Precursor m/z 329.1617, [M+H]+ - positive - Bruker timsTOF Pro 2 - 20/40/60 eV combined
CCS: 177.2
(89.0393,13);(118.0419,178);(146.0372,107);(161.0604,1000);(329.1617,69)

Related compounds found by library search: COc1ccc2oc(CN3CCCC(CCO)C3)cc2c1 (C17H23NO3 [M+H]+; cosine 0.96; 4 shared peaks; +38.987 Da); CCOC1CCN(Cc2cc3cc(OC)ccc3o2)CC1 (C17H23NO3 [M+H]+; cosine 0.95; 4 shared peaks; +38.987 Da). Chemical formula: C17H20N4O3. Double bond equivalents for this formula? 10. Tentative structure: COc1ccc2oc(CN3CCOC(c4nncn4C)C3)cc2c1. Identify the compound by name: 4-[(5-methoxy-1-benzofuran-2-yl)methyl]-2-(4-methyl-4H-1,2,4-triazol-3-yl)morpholine.
